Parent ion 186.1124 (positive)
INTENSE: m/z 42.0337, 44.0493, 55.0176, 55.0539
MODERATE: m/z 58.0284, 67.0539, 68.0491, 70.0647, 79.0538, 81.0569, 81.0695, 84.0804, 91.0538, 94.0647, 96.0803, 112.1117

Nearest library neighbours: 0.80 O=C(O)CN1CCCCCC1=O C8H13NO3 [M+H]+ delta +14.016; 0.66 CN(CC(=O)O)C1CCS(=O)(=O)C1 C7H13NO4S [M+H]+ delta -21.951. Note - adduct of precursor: [M+H]+. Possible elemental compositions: C9H15NO3 (-0.4 ppm). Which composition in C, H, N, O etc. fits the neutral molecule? C9H15NO3. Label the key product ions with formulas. 96.0803 C6H10N+; 55.0539 C4H7+; 55.0176 C3H3O+; 44.0493 C2H6N+; 42.0337 C2H4N+. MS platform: Orbitrap ID-X. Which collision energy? 60% (normalized).
